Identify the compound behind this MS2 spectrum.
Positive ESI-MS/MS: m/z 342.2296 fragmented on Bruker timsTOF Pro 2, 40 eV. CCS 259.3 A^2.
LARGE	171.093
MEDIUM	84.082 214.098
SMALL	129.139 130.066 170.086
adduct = [M+H]+
formula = C19H27N5O
smiles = CN(C)C1CCCN(C(=O)NC(c2ccccc2)c2nccn2C)C1
name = 3-(dimethylamino)-N-[(1-methyl-1H-imidazol-2-yl)(phenyl)methyl]piperidine-1-carboxamide
